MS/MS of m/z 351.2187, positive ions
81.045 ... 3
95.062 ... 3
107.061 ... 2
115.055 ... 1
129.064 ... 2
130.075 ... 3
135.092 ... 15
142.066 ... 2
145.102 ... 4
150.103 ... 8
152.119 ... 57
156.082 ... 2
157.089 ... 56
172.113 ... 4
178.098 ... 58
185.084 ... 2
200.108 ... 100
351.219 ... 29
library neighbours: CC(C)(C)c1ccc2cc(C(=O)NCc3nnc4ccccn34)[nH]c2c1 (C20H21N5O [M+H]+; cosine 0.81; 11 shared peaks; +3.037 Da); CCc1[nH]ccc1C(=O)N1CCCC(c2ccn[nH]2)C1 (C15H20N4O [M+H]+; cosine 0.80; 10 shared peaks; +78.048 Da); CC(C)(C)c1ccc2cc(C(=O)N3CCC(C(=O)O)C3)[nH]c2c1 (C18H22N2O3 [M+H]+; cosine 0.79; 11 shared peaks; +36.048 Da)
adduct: [M+H]+
neutral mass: 350.2107
formula: C21H26N4O
fragments: 200.108 C13H14NO+, 178.098 C9H12N3O+, 152.119 C8H14N3+
smiles: c1(C(C)(C)C)ccc2cc(C(=O)N3CCC(c4ccn[nH]4)CC3)[nH]c2c1
instrument: Bruker timsTOF Pro 2
collision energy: stepped 20/40/60 eV
ccs: 195.4
